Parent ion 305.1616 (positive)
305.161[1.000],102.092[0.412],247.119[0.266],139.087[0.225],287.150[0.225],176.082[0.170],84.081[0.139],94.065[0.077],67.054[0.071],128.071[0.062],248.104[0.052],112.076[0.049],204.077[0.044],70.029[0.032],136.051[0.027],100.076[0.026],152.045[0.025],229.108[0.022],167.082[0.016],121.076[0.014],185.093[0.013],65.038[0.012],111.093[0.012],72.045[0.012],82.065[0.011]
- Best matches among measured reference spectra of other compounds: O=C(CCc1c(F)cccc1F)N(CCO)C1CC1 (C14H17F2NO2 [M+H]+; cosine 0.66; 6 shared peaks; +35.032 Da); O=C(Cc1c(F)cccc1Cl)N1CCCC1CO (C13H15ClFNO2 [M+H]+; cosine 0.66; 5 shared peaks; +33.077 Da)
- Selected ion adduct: [M+H]+
- Suggest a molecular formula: C15H20N4O3
- Report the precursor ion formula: C15H21N4O3+
- Enter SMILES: C1CCCC1(C#N)c1nc(CC(=O)N2CCOC(C)C2)no1
- Instrument: Bruker timsTOF Pro 2
- CE: stepped 20/40/60 eV
- CCS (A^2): 178.1
